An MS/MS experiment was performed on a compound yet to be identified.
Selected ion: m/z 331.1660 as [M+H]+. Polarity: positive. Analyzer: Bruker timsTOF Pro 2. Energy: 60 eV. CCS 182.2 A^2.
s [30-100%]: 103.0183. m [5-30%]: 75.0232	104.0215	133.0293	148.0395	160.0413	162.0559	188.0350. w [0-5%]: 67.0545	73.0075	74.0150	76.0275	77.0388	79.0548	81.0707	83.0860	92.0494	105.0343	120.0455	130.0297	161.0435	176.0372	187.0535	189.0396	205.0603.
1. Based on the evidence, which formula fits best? C18H22N2O4
2. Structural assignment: C(CC)(NC(=O)c1ccc2c(c1)C(=O)N(C)C2=O)C1CCOCC1
3. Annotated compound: 2-methyl-N-[1-(oxan-4-yl)propyl]-1,3-dioxo-2,3-dihydro-1H-isoindole-5-carboxamide
